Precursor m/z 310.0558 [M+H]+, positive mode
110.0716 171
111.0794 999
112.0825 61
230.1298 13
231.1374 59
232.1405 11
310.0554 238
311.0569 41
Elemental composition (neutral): C13H16BrN3O. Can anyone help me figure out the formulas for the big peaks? 231.1374 C13H17N3O+; 110.0716 C5H8N3+. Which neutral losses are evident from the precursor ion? Br (a bromine radical) to 231.1374. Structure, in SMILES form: Cc1cc(OCc2nnc(C)n2C)c(C)cc1Br. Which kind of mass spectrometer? Bruker timsTOF Pro 2. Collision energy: 20 eV. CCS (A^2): 167.8.
